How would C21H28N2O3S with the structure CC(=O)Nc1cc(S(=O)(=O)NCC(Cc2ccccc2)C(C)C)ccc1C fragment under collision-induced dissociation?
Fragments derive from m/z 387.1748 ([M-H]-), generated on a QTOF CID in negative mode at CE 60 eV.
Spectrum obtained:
+++ (>30%): 105.0589; 121.0777; 147.0695; 148.0774; 185.0394
++ (5-30%): 63.9637; 64.9709; 78.9735; 79.9824; 106.0668; 129.0585; 132.0459; 169.0208; 211.0179; 212.0390
+ (<5%): 104.0504; 120.0464; 122.0605; 193.0175; 227.0503
